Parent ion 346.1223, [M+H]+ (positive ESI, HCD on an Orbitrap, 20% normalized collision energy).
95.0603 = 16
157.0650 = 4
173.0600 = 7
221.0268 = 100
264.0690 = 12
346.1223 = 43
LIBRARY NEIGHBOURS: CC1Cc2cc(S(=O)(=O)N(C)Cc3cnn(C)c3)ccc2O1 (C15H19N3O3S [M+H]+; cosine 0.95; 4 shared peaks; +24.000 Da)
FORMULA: C17H19N3O3S
PRECURSOR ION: C17H20N3O3S+
FRAGMENTS: 264.0690 C13H14NO3S+; 221.0268 C11H9O3S+; 95.0603 C5H7N2+
SMILES: c12ccccc1c(OC)ccc2S(=O)(=O)N(C)Cc1cnn(C)c1
NAME: 4-methoxy-N-methyl-N-[(1-methyl-1H-pyrazol-4-yl)methyl]-1-naphthalenesulfonamide
